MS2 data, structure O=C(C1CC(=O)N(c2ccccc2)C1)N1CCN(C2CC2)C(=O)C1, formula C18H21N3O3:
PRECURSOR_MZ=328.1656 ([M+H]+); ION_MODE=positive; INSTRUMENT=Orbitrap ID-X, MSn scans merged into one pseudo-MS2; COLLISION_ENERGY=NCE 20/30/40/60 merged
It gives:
- major (above 30% of base peak): 51.0229 [C4H3+],95.0490 [C6H7O+],106.0650 [C7H8N+],223.1078 [C11H15N2O3+]
- moderate (5-30%): 77.0385 [C6H5+],79.0541 [C6H7+],139.0865 [C7H11N2O+],195.1127 [C10H15N2O2+]
